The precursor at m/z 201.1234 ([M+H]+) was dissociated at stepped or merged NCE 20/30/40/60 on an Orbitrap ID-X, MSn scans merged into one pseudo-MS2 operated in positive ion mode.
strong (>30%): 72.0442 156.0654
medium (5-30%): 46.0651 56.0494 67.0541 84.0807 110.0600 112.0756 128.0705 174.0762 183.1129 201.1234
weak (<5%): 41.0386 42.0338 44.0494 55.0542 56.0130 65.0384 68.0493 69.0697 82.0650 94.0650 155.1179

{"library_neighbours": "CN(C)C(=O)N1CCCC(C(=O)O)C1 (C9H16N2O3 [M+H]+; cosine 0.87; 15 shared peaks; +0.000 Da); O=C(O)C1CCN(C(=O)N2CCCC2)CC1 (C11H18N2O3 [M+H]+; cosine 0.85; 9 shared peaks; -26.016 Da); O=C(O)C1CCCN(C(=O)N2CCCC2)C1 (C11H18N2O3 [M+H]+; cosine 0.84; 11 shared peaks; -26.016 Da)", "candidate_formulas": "C9H16N2O3 (+0.2 ppm)", "formula": "C9H16N2O3", "diagnostic_ions": "84.0807 = tetrahydropyridinium (piperidine type)", "rdbe": "3", "smiles": "C1(C(=O)O)CCN(C(=O)N(C)C)CC1"}
